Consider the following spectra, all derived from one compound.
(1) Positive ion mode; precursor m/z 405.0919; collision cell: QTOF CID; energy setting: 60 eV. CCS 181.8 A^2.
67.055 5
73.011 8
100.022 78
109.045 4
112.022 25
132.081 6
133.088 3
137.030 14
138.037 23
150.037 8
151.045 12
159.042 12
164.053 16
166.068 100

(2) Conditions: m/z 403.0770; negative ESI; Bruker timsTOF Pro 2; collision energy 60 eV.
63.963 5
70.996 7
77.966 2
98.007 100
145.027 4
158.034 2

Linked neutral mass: 404.0846 from 405.0919 as [M+H]+, 404.0843 from 403.0770 as [M-H]-
Question: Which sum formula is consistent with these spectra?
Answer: C17H19F3N2O2S2
Question: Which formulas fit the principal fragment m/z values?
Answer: from the [M+H]+ precursor, 166.068 C9H12NS+, 164.053 C9H10NS+, 138.037 C7H8NS+, 112.022 C5H6NS+, 100.022 C4H6NS+
Question: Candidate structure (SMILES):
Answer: Cc1csc(C2(NS(=O)(=O)Cc3cccc(C(F)(F)F)c3)CCCC2)n1
